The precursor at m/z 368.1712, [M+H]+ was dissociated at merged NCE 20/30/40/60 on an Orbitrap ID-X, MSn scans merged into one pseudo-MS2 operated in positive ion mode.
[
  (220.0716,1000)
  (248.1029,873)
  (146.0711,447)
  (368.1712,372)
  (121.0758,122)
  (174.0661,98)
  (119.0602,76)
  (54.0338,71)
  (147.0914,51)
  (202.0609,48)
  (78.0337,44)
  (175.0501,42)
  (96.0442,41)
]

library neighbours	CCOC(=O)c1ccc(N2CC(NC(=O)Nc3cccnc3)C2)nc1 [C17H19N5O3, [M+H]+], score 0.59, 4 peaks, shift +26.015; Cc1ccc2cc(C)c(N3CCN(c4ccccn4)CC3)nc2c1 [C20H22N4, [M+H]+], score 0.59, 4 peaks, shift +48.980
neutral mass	367.1644
candidate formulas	C15H26FNO8 (-0.9 ppm), C19H21N5O3 (-1.4 ppm), C16H27F2NO4S (+2.8 ppm), C12H27ClN7O2P (-3.6 ppm), C16H22FN5O4 (-4.5 ppm); 28 CHNOPSFCl formulas within 5 ppm
formula	C19H21N5O3
name	ETHYL 6-METHYL-4-[4-(PYRIDIN-2-YL)PIPERAZIN-1-YL]FURO[2,3-D]PYRIMIDINE-5-CARBOXYLATE
smiles	C(=O)(OCC)c1c(C)oc2ncnc(N3CCN(c4ccccn4)CC3)c12
